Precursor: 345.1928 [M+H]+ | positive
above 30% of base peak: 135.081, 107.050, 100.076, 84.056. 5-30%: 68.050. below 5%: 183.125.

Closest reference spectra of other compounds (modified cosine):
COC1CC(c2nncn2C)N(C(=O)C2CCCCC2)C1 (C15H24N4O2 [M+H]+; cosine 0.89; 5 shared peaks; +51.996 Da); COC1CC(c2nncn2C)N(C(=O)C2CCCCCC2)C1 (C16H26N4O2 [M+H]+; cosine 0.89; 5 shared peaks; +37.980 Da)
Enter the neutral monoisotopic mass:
344.1848
Possible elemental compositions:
C11H24N10OS (0.0 ppm), C18H24N4O3 (+2.0 ppm), C15H28ClF3N2O (+3.8 ppm), C17H28O7 (+5.9 ppm), C14H20N10O (+9.8 ppm); 43 CHNOPSFCl formulas within 10 ppm
Molecular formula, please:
C18H24N4O3
Major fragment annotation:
135.081 C9H11O+, 107.050 C7H7O+, 100.076 C5H10NO+, 84.056 C3H6N3+, 68.050 C4H6N+
Which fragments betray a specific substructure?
107.050 = hydroxybenzyl
Candidate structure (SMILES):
O(CC)c1ccc(CC(=O)N2CC(OC)CC2c2nncn2C)cc1
Instrument:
Bruker timsTOF Pro 2
Collision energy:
40 eV
Collision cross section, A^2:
181.8
